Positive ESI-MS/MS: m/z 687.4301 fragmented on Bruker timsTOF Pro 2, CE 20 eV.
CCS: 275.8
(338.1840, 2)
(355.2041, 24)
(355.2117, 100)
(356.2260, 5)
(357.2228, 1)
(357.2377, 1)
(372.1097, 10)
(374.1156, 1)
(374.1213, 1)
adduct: [2M+Na]+
neutral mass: 332.2212
formula: C18H28N4O2
precursor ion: C36H56N8NaO4+
